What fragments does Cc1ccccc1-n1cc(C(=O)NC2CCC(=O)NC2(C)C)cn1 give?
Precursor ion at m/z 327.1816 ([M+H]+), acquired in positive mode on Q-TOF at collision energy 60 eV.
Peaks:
strong (>30%): 91.0547 [C7H7+] 130.0659 142.0550 [C9H6N2+] 185.0712 [C11H9N2O+]
medium (5-30%): 103.0543 116.0493 [C8H6N+] 117.0580 [C8H7N+] 144.0442 156.0697 [C10H8N2+] 157.0763 [C10H9N2+] 158.0597 159.0578 [C9H7N2O+]
Ion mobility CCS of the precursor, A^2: 187.6
